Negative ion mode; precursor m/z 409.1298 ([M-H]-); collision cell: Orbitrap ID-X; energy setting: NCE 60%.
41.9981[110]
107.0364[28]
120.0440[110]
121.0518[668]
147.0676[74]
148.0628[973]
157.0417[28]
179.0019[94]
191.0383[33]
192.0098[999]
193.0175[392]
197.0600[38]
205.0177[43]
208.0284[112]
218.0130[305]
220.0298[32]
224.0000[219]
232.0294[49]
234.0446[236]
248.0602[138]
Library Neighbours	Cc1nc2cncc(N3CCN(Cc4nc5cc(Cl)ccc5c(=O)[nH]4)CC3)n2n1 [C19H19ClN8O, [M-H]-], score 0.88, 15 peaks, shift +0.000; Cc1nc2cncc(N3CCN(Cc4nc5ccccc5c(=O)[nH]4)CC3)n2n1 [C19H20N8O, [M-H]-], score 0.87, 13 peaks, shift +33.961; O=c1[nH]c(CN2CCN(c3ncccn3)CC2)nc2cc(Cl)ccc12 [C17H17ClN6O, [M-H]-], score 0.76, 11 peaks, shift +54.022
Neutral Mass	410.1370
Candidate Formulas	C19H19ClN8O (+0.1 ppm), C9H19F5N10OS (-3.3 ppm), C11H17F3N10O4 (-3.8 ppm); 99 CHNOPSFCl formulas within 5 ppm
Formula	C19H19ClN8O
Fragments	192.0098 C9H5ClN2O-; 148.0628 C6H6N5-; 121.0518 C5H5N4-
Smiles	Cc1nc2cncc(N3CCN(Cc4nc5ccc(Cl)cc5c(=O)[nH]4)CC3)n2n1
